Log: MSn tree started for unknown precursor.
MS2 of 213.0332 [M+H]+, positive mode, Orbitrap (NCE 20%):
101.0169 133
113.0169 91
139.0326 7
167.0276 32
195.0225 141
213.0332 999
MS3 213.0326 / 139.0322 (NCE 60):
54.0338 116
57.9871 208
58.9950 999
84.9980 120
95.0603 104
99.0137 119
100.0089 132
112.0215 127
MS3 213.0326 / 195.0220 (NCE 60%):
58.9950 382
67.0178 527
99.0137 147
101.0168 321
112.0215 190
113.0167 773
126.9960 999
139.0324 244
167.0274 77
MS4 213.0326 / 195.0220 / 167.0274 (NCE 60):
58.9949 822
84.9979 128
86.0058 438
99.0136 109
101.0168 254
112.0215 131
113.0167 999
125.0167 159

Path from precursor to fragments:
C8H9N2O3S+, minus C2H2O3 gives C6H7N2S+
C8H9N2O3S+, minus H2O gives C8H7N2O2S+, minus CO gives C7H7N2OS+
Formula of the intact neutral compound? C8H8N2O3S. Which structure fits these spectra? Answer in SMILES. c1(N2CC(C(=O)O)CC2=O)nccs1. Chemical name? 5-oxo-1-(1,3-thiazol-2-yl)pyrrolidine-3-carboxylic Acid.
